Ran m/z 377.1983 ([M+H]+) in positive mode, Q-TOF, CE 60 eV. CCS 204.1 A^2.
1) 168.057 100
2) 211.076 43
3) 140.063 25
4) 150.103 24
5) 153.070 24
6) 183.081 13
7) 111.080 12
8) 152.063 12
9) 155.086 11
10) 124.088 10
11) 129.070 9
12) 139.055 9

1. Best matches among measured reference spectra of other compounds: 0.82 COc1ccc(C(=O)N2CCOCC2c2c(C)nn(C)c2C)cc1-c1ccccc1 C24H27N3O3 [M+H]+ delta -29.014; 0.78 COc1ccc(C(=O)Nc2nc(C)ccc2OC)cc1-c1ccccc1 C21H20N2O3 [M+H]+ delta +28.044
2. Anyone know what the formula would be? C22H24N4O2
3. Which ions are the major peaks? 211.076 C14H11O2+; 183.081 C13H11O+; 155.086 C12H11+; 153.070 C12H9+; 152.063 C12H8+; 150.103 C8H12N3+; 140.063 C11H8+; 124.088 C6H10N3+
4. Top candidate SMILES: CCc1nc2n(n1)CC(NC(=O)c1ccc(OC)c(-c3ccccc3)c1)CC2
